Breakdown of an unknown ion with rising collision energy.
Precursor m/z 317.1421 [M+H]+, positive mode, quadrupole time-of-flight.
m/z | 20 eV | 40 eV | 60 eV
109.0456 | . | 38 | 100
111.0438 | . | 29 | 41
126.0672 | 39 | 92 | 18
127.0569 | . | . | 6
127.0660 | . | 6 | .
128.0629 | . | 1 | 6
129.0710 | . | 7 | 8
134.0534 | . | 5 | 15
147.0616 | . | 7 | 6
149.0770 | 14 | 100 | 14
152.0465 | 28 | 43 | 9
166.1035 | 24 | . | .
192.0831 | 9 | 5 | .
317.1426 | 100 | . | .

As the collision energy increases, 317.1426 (C16H18FN4O2+) gives way to 109.0456 (C7H6F+) as the dominant ion.
Propose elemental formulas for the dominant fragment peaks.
166.1035 C10H13FN+; 152.0465 C6H6N3O2+; 149.0770 C10H10F+; 134.0534 C9H7F+; 109.0456 C7H6F+
Anyone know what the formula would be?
C16H17FN4O2
Top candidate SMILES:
COc1ccc(NC(=O)N2CCCC2c2ccc(F)cc2)nn1
